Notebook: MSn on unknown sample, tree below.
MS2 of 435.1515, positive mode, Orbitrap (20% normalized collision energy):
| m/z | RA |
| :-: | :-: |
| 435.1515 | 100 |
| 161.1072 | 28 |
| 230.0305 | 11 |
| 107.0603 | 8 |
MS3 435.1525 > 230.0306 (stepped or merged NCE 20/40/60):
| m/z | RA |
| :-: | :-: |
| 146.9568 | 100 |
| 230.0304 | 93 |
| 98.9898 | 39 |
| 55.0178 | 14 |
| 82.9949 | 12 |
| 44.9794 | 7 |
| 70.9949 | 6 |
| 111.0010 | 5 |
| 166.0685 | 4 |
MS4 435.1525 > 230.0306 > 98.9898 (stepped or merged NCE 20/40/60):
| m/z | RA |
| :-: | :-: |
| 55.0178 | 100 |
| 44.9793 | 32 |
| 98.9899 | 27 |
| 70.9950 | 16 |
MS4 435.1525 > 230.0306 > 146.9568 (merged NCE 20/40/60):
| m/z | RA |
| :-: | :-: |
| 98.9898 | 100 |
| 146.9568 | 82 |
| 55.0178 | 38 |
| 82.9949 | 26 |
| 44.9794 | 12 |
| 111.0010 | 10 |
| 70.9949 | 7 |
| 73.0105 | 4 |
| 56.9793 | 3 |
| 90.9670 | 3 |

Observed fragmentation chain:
C20H27N4O3S2+ -(C11H15N3O)-> C9H12NO2S2+ -(C5H9N)-> C4H3O2S2+
1. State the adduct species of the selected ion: [M+H]+
2. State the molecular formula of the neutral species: C20H26N4O3S2
3. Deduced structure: O=C(NC1CCN(c2ccccn2)CC1)C1CCCCN1S(=O)(=O)c1cccs1
